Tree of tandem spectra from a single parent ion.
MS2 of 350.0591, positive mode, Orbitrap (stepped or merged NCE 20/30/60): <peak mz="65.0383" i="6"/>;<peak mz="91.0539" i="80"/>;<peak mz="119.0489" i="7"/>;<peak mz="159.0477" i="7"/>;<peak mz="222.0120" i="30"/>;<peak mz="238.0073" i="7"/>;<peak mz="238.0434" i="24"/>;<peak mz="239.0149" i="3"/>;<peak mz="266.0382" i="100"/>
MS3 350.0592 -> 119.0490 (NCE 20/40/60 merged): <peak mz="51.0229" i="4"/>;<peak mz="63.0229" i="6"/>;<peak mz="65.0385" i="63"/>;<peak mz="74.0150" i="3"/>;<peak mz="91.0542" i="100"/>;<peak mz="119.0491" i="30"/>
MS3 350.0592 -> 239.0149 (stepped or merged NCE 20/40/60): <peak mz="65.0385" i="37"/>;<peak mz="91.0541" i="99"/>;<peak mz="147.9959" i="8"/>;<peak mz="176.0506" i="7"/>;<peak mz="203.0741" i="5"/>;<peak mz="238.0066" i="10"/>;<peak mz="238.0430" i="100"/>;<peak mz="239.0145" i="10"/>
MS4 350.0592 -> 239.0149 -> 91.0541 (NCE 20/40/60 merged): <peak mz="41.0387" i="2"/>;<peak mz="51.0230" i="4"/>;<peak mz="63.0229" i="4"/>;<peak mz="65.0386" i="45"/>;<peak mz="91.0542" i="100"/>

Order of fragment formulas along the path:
C17H14ClFNO4+ -(C9H7ClFNO3)-> C8H7O+
C17H14ClFNO4+ -(C3H10ClNO)-> C14H4FO3+
How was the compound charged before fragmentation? [M+H]+. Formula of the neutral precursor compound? C17H13ClFNO4. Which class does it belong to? 2-phenoxypropionic acid esters. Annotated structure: C#CCOC(=O)C(C)Oc1ccc(Oc2ncc(Cl)cc2F)cc1. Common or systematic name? Clodinafop-Propargyl.
